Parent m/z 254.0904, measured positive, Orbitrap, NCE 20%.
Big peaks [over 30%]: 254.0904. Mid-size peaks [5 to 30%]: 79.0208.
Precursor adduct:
[M+Na]+
Candidate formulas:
C12H13N3O2 (+1.7 ppm), C7H16F3N3S (-2.3 ppm), C9H14FN3O3 (-3.2 ppm); 4 CHNOPSFCl formulas within 5 ppm
What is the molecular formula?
C12H13N3O2
